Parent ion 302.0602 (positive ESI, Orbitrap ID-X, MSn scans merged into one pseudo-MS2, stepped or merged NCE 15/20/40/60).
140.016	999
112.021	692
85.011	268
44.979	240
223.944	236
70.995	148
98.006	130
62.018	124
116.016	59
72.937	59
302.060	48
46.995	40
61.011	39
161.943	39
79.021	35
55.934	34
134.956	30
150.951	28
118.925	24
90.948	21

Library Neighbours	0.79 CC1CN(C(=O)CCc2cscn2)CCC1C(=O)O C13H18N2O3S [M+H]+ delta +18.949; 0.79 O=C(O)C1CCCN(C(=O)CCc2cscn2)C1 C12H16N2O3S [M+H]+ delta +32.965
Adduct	[M+H]+
Candidate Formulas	C14H11N3O3S (+2.7 ppm), C11H10ClF2N5O (-4.2 ppm), C17H7F4N (+4.9 ppm); 26 CHNOPSFCl formulas within 5 ppm
Formula	C14H11N3O3S
Groups	benzene ring; thiazole
Smiles	c1nc(CCc2nc(-c3ccc4c(c3)OCO4)no2)cs1
